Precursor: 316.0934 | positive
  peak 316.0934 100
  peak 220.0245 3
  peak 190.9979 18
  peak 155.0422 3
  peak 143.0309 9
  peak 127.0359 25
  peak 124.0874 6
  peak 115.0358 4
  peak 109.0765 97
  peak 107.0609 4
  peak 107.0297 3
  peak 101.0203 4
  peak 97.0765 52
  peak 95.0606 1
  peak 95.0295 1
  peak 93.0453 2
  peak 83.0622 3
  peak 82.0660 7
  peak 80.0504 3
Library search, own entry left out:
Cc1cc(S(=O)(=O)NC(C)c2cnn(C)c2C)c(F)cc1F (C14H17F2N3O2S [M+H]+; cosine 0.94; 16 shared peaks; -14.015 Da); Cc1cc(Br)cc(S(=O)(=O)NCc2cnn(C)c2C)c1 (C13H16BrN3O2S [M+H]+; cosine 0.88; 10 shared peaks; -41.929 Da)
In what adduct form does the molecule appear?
[M+H]+
Composition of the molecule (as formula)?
C13H15F2N3O2S
Main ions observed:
220.0245 C8H8F2NO2S+, 190.9979 C7H5F2O2S+, 127.0359 C7H5F2+, 124.0874 C6H10N3+, 115.0358 C6H5F2+, 109.0765 C6H9N2+, 107.0609 C6H7N2+, 97.0765 C5H9N2+
Proposed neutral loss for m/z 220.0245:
C5H8N2
Annotated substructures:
sulfonamide; benzene ring; pyrazole; aryl fluoride
Canonical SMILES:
Cc1cc(F)c(S(=O)(=O)NCc2cnn(C)c2C)cc1F
Instrument:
Bruker timsTOF Pro 2
Collision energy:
stepped 20/40/60 eV
CCS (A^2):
171.8
